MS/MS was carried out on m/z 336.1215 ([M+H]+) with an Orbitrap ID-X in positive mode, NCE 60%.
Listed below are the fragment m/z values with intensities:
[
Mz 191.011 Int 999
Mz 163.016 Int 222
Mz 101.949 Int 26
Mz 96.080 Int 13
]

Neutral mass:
335.1145
Formulas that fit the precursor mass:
C12H22Cl2F3N3 (-0.2 ppm), C15H17F4NO3 (-0.7 ppm), C16H13N7O2 (+3.4 ppm); 39 CHNOPSFCl formulas within 5 ppm
Which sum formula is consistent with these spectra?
C15H17F4NO3
Give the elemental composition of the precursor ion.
C15H18F4NO3+
Elucidated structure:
COCC1(O)CCN(C(=O)c2cc(C(F)(F)F)ccc2F)CC1
